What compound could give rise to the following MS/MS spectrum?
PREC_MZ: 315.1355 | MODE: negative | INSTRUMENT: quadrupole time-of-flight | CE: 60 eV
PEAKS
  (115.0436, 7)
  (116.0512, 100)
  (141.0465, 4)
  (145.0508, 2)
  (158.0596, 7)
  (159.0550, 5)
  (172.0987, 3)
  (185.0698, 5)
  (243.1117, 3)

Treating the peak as [M-H]- leaves a neutral of 315.1355 + 1.0073 = 316.1428 Da.
10 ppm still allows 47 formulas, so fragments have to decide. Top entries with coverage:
C17H20N2O4 +1.5 ppm, 98%
C14H21FN2O5 -2.1 ppm, 97%
C15H22F2N2OS +2.2 ppm, 97%
C11H21N6O3P +4.7 ppm, 95%
C10H17FN8O3 +6.4 ppm, 95%
Tie-break: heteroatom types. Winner C17H20N2O4 (+1.5 ppm, RDBE 9); runner-up C14H21FN2O5 needs more element kinds.
Explaining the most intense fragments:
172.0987 C8H14NO3-, loss of C9H5NO
141.0465 C9H5N2-, loss of C8H14O4
116.0512 C8H6N-, loss of C9H13NO4
115.0436 C8H5N-, loss of C9H14NO4
Product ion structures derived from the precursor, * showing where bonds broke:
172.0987 *N(CCC(=O)O)C1CCOCC1
116.0512 *c1ccc2[nH]ccc2c1
115.0436 *c1ccc2[nH]ccc2c1
Spectrum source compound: O=C(O)CCN(C(=O)c1ccc2[nH]ccc2c1)C1CCOCC1, C17H20N2O4.
